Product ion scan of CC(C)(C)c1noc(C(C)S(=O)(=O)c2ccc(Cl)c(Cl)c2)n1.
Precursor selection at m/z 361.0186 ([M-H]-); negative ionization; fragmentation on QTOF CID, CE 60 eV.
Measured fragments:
MZ	266.022	208.927	144.961	81.045
RelativeIntensity	3	9	100	9
